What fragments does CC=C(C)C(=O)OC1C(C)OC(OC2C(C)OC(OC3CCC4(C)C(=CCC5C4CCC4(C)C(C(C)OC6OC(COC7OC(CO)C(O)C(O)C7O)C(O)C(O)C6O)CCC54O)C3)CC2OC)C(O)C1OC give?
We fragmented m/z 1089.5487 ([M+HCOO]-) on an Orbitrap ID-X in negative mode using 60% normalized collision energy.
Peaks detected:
71.013 = 1000 "C3H3O2-"; 85.029 = 686 "C4H5O2-"; 101.024 = 519 "C4H5O3-"; 99.045 = 389 "C5H7O2-"; 73.029 = 276 "C3H5O2-"; 113.024 = 248 "C5H5O3-"; 83.014 = 246 "C4H3O2-"; 99.008 = 175 "C4H3O3-"; 95.013 = 141 "C5H3O2-"
